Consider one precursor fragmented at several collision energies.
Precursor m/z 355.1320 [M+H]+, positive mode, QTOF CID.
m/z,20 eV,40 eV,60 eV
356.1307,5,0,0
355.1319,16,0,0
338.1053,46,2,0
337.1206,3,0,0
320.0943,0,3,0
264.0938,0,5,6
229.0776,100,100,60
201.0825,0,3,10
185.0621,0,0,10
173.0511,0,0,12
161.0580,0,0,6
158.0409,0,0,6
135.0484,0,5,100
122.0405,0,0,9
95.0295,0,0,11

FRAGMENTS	338.1053 C17H13FN5O2+; 229.0776 C13H10FN2O+; 201.0825 C12H10FN2+; 173.0511 C10H6FN2+; 95.0295 C6H4F+
FORMULA	C17H15FN6O2
SMILES	[nH]1nc(C(N)=O)cc1NC(=O)c1nn(-c2ccccc2F)c2c1CCC2
NAME	5-[1-(2-fluorophenyl)-1H,4H,5H,6H-cyclopenta[c]pyrazole-3-amido]-1H-pyrazole-3-carboxamide
